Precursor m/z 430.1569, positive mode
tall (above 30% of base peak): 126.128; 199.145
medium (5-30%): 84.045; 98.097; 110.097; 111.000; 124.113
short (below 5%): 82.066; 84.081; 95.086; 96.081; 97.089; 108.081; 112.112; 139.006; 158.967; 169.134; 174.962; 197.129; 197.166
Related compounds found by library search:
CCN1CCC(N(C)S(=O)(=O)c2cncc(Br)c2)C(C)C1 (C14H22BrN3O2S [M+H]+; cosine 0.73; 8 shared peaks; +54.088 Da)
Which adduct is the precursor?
[M+H]+
Neutral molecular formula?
C19H28ClN3O4S
Can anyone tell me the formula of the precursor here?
C19H29ClN3O4S+
2D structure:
CN1CCC(C)(CNC(=O)C2CN(S(=O)(=O)c3ccccc3Cl)CCO2)CC1
Best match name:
4-(2-chlorobenzenesulfonyl)-N-[(1,4-dimethylpiperidin-4-yl)methyl]morpholine-2-carboxamide
Which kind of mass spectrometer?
Bruker timsTOF Pro 2
Which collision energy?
60 eV
CCS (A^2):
190.1
